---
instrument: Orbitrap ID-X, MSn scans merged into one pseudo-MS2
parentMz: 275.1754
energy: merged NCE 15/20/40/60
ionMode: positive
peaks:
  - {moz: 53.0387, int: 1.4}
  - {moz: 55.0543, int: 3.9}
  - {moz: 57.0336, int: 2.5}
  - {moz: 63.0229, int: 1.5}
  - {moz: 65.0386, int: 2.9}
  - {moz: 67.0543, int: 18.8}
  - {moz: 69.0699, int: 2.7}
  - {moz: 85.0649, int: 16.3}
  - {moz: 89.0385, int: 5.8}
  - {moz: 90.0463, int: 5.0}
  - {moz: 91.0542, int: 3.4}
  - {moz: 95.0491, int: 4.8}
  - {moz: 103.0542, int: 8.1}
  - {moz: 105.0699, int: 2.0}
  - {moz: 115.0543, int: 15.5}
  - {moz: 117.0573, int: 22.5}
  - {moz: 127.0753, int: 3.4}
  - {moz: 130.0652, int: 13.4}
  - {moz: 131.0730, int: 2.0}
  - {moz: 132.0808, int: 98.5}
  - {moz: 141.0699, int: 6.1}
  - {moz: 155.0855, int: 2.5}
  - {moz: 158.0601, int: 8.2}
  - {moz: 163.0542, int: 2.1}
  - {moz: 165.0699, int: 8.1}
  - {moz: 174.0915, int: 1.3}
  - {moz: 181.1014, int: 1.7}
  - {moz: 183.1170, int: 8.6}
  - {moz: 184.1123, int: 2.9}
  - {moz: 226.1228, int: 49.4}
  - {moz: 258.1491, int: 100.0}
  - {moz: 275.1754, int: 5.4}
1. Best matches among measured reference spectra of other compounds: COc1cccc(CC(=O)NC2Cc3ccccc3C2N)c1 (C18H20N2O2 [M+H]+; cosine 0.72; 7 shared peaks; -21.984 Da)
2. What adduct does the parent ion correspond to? [M+H]+
3. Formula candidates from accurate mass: C16H22N2O2 (0.0 ppm), C11H23ClN6 (+3.1 ppm), C11H22F4N2O (+4.7 ppm); 5 CHNOPSFCl formulas within 5 ppm
4. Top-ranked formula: C16H22N2O2
5. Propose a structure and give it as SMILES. COC1(CC(=O)NC2Cc3ccccc3C2N)CCC1
6. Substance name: N-[(1R,2R)-1-amino-2,3-dihydro-1H-inden-2-yl]-2-(1-methoxycyclobutyl)acetamide
